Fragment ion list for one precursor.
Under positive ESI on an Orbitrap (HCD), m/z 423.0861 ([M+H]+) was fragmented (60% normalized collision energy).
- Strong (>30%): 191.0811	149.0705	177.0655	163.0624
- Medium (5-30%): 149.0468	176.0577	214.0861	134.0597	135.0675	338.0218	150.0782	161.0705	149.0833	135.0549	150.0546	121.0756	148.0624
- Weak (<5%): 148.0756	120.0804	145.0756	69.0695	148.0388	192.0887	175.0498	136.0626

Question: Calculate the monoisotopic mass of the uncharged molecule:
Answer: 422.0800
Question: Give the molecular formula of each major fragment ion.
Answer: 191.0811 C10H11N2O2+, 177.0655 C9H9N2O2+, 149.0705 C8H9N2O+
Question: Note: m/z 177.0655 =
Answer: C9H9N2O2+
Question: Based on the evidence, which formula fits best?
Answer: C20H20Cl2N2O4
Question: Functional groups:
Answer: amide; lactam; benzene ring; aryl chloride
Question: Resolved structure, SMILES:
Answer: CN1C(=O)C(C)(C)COc2cc(NC(=O)COc3ccc(Cl)cc3Cl)ccc21
